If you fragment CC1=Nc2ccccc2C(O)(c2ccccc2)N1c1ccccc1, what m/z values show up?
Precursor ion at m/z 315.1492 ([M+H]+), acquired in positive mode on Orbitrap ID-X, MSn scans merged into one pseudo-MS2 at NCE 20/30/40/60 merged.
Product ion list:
51.023 (276)  53.039 (25)  77.038 (364)[C6H5+]  95.049 (172)  105.033 (31)[C7H5O+]  105.045 (79)  116.049 (33)[C8H6N+]  118.065 (420)[C8H8N+]  144.044 (22)[C9H6NO+]  151.054 (32)[C12H7+]  152.062 (606)[C12H8+]  153.070 (301)[C12H9+]  169.065 (25)  181.065 (33)[C13H9O+]  204.081 (23)[C15H10N+]  222.091 (1000)[C15H12NO+]  315.149 (84)[C21H19N2O+]
